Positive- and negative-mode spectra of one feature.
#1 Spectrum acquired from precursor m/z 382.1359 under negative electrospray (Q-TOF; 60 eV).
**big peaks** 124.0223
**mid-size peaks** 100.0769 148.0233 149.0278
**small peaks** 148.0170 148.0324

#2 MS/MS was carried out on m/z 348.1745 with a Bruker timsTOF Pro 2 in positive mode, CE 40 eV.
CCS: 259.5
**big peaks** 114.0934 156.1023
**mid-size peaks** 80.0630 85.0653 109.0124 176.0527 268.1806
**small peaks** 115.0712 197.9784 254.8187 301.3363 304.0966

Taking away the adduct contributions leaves 347.1665 from 382.1359 as [M+Cl]-, 347.1672 from 348.1745 as [M+H]+.
Q: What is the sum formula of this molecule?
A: C18H25N3O2S
Q: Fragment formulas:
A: from the [M+Cl]- precursor, 148.0233 C8H6NS-; 124.0223 C6H6NS-; 100.0769 C5H10NO-
Q: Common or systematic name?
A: N-[2-({2-[(2-cyano-2-methylethyl)sulfanyl]phenyl}carbamoyl)ethyl]-2,2-dimethylpropanamide
Q: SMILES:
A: CC(C#N)CSc1ccccc1NC(=O)CCNC(=O)C(C)(C)C
